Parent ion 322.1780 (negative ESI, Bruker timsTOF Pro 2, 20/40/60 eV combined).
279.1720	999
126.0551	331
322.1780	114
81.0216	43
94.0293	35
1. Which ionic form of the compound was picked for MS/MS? [M-H]-
2. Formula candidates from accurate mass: C16H25N3O4 (+2.4 ppm), C15H30ClNO4 (-3.3 ppm), C17H26FN3S (+6.6 ppm), C13H29N3O4S (-8.0 ppm); 23 CHNOPSFCl formulas within 10 ppm
3. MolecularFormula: C16H25N3O4
4. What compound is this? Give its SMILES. COCCn1cc(CNC(=O)C2C(C)(C)C2(C)C)c(=O)[nH]c1=O
